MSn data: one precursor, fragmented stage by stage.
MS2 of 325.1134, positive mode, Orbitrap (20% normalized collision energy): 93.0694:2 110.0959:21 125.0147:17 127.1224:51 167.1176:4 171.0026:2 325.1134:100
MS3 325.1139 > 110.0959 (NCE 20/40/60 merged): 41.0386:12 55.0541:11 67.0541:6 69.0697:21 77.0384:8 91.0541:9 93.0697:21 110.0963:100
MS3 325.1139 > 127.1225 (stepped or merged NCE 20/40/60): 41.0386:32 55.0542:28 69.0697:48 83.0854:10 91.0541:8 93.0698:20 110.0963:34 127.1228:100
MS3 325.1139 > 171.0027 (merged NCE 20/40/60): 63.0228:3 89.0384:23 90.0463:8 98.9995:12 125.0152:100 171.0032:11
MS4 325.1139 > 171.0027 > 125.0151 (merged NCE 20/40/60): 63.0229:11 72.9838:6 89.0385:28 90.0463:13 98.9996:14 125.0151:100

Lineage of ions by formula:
C16H22ClN2OS+ -(C9H10ClNOS)-> C7H12N+
C16H22ClN2OS+ -(C9H7ClOS)-> C7H15N2+
C16H22ClN2OS+ -(C8H14N2O)-> C8H8ClS+ -(CH2S)-> C7H6Cl+
Adduct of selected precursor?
[M+H]+
What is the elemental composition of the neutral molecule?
C16H21ClN2OS
What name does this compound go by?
(2-Chloro-benzylsulfanyl)-acetic acid cycloheptylidene-hydrazide
Annotated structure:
O=C(CSCc1ccccc1Cl)NN=C1CCCCCC1
